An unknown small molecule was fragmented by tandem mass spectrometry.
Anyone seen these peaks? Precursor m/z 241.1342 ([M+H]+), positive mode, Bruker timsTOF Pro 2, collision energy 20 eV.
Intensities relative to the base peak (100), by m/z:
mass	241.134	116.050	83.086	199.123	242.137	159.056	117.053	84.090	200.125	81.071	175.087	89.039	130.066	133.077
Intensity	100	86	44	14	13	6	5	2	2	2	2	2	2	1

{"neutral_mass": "240.1263", "fragments": "199.123 C13H15N2+; 116.050 C8H6N+; 83.086 C6H11+", "formula": "C15H16N2O", "smiles": "N#Cc1cccc(CNC(=O)CC2C=CCC2)c1"}
